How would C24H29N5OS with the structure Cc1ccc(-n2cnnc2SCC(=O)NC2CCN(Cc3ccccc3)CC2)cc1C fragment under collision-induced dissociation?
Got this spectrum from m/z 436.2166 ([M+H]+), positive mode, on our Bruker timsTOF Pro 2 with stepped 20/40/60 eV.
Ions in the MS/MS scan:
82.065 (3) [C5H8N+] | 91.054 (61) [C7H7+] | 111.092 (4) [C6H11N2+] | 156.081 (3) [C11H10N+] | 159.092 (3) [C10H11N2+] | 160.100 (3) [C10H12N2+] | 164.053 (10) | 174.103 (9) [C10H12N3+] | 174.128 (21) [C12H16N+] | 191.064 (3) | 191.155 (7) [C12H19N2+] | 218.075 (17) [C11H12N3S+] | 246.070 (52) [C12H12N3OS+] | 248.066 (4) | 263.122 (24) [C14H19N2OS+] | 436.218 (100) [C24H30N5OS+]
